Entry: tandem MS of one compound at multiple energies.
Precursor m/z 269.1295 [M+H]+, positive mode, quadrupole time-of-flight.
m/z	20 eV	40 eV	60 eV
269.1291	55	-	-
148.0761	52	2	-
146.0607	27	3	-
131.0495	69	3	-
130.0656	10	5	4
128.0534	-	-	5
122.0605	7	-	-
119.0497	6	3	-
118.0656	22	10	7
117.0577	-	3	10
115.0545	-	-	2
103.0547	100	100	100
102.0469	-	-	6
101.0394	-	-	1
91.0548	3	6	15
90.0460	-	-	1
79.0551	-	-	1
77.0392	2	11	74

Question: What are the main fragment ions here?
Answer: 148.0761 C9H10NO+; 146.0607 C9H8NO+; 131.0495 C9H7O+; 118.0656 C8H8N+; 103.0547 C8H7+; 91.0548 C7H7+; 77.0392 C6H5+
Question: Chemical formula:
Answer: C16H16N2O2
Question: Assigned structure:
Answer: O=C(Nc1noc2c1CCCC2)C1Cc2ccccc21
Question: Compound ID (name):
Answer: N-(4,5,6,7-tetrahydro-1,2-benzoxazol-3-yl)bicyclo[4.2.0]octa-1,3,5-triene-7-carboxamide
